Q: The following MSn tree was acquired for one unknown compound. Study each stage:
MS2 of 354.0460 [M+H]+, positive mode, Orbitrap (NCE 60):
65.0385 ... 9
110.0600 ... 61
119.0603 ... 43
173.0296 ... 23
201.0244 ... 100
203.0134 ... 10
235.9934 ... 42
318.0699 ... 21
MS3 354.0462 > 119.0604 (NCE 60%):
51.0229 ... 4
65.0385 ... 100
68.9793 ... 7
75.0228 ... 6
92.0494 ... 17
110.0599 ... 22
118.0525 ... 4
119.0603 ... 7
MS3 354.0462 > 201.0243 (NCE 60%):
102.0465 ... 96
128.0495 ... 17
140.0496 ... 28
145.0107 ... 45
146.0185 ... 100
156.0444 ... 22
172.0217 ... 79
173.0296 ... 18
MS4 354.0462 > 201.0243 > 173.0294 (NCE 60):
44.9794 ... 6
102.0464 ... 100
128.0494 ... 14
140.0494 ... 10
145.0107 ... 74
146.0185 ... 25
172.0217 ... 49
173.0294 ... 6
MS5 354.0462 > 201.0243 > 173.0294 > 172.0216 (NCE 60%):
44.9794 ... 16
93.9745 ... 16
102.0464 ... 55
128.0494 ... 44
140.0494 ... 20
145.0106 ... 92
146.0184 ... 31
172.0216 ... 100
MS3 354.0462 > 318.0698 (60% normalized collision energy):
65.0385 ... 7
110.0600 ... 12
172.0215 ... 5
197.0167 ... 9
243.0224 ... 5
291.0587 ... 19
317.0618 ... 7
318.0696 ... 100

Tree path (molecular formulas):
C18H13ClN3OS+ -(ClH)-> C18H12N3OS+
formula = C18H12ClN3OS
smiles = Cc1ccnc(-c2nc3scc(-c4ccccc4Cl)c3c(=O)[nH]2)c1
